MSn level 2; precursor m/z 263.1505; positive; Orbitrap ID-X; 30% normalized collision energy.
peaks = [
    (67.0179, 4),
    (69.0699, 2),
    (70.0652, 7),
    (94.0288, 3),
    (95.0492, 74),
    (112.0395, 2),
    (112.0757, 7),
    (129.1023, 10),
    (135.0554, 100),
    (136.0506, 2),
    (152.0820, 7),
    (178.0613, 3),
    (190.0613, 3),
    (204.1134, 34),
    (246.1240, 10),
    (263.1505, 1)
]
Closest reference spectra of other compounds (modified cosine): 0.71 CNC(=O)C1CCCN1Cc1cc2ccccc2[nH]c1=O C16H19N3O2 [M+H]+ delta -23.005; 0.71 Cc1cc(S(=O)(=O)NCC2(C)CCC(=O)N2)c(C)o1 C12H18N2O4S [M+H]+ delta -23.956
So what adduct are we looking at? [M+H]+
Neutral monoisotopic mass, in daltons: 262.1430
Which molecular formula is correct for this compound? C13H18N4O2
What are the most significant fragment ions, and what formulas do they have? 246.1240 C13H16N3O2+, 204.1134 C11H14N3O+, 135.0554 C7H7N2O+, 129.1023 C6H13N2O+, 95.0492 C6H7O+
Translate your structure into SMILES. Cc1ncc(C(=O)NC2(CC(N)=O)CCC2)c(C)n1
